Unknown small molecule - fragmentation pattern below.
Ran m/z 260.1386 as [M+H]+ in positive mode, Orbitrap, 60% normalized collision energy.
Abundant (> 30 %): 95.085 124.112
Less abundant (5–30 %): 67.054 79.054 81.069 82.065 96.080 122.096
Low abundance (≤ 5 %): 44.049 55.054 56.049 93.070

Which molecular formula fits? C14H17N3O2. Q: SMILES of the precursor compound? c1cc(-c2noc(C34CCCCC3NCC4)n2)co1.
